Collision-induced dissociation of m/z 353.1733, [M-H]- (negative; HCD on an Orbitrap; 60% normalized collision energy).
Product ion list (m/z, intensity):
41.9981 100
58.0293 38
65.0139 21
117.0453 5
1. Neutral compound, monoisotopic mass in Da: 354.1804
2. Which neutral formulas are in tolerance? C18H22N6O2 (+0.4 ppm), C18H30N2OS2 (+1.8 ppm), C16H35O2PS2 (-2.9 ppm), C23H24F2O (+3.0 ppm), C16H27N4O3P (-4.2 ppm); 27 CHNOPSFCl formulas within 5 ppm
3. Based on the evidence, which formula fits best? C18H22N6O2
4. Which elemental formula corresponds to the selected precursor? C18H21N6O2-
5. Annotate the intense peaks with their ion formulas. 117.0453 C7H5N2-, 65.0139 C3HN2-, 58.0293 C2H4NO-, 41.9981 CNO-
6. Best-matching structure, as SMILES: CC(=O)NC(CC(C)C)c1nc(Cc2nncn2-c2ccccc2)no1
7. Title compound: N-[(1S)-3-methyl-1-{3-[(4-phenyl-4H-1,2,4-triazol-3-yl)methyl]-1,2,4-oxadiazol-5-yl}butyl]acetamide
